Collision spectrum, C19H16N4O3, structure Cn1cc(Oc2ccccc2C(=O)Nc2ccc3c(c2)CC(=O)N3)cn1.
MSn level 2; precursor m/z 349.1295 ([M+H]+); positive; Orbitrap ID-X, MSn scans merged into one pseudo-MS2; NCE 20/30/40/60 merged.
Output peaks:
strong (>30%): 201.066
medium (5-30%): 91.054 95.049 105.033 121.028 147.044 174.055 349.130
